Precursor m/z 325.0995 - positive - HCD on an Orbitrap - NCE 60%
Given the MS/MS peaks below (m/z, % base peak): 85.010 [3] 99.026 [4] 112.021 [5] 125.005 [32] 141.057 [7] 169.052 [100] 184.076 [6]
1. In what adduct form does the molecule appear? [M+H]+
2. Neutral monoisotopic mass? 324.0932
3. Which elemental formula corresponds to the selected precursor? C18H17N2O2S+
4. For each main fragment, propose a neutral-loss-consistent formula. 169.052 C11H7NO+; 141.057 C10H7N+; 125.005 C6H5OS+
5. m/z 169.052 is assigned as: C11H7NO+
6. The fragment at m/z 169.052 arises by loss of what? C7H10NOS
7. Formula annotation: C18H16N2O2S
8. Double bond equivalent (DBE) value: 12
9. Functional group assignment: amide, methoxy, benzene ring, thiophene
10. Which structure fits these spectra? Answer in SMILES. c1cc(OC)c2ccccc2c1C=NNC(=O)c1sccc1C
